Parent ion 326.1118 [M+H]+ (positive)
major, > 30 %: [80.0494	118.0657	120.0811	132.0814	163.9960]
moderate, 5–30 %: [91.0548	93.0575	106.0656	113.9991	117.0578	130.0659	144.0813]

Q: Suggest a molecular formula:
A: C15H14F3N3O2
Q: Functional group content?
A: amide; pyridine; piperidine; trifluoromethyl
Q: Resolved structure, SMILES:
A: O=C(c1ncoc1C(F)(F)F)N1CCC(c2ccncc2)CC1
Q: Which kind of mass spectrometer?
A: Bruker timsTOF Pro 2
Q: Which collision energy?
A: 60 eV
Q: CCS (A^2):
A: 175.3
